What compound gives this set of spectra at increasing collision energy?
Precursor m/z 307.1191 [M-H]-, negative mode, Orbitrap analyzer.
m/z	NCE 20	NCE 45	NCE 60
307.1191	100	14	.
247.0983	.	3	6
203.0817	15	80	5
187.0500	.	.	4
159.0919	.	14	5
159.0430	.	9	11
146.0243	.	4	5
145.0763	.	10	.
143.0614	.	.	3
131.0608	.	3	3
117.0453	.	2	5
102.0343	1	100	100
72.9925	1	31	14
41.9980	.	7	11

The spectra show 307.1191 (C17H15N4O2-) as the strongest signal at low energy, with 102.0343 (C7H4N-) taking its place at high energy.
{"formula": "C17H16N4O2", "smiles": "CN(C)c1cccc(C(=O)Nc2cc(-c3cccnc3)no2)c1", "name": "3-(DIMETHYLAMINO)-N-[3-(PYRIDIN-3-YL)-1,2-OXAZOL-5-YL]BENZAMIDE"}
